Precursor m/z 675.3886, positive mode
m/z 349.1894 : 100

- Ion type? [2M+Na]+
- Chemical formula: C20H26N2O2
- Instrument: Bruker timsTOF Pro 2
- Which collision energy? 20 eV
- CCS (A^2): 253.4
